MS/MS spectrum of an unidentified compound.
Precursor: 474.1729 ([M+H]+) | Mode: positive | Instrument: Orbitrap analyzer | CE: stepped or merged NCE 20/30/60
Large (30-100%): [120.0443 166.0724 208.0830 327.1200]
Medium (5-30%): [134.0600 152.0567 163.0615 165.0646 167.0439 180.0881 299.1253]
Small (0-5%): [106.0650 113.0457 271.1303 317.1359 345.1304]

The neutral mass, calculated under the [M+H]+ assumption, is 474.1729 - 1.0073 = 473.1656 Da.
5 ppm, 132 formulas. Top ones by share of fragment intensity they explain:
C20H23N7O7 -0.6 ppm, 100%
C16H27F3N5O6P +1.1 ppm, 100%
C19H29FN5O4PS -1.2 ppm, 100%
C22H28N5O3PS +1.2 ppm, 100%
Candidate C20H23N7O7 preferred (-0.6 ppm, RDBE 13); candidates such as C16H27F3N5O6P achieve the same coverage only with more heteroatom kinds.
Candidate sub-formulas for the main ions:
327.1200 C15H15N6O3+, loss of C5H9NO4
299.1253 C14H15N6O2+, loss of C6H9NO5
208.0830 C8H10N5O2+, loss of C12H14N2O5
180.0881 C7H10N5O+, loss of C13H14N2O6
166.0724 C6H8N5O+, loss of C14H16N2O6
134.0600 C8H8NO+, loss of C12H16N6O6
120.0443 C7H6NO+, loss of C13H18N6O6
Fragmentation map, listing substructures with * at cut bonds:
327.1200 *C(=O)c1ccc(NCC2CNc3[nH]c(N)nc(=O)c3N2C=O)cc1
299.1253 *c1ccc(NCC2CNc3[nH]c(N)nc(=O)c3N2C=O)cc1
208.0830 *CC1CNc2[nH]c(N)nc(=O)c2N1C=O
180.0881 *CC1CNc2[nH]c(N)nc(=O)c2N1*
Predicted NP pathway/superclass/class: Alkaloids > Pseudoalkaloids
Typical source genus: Homo
Hit: Calcium levofolinate, C20H23N7O7, Nc1nc(=O)c2c([nH]1)NCC(CNc1ccc(C(=O)NC(CCC(=O)O)C(=O)O)cc1)N2C=O
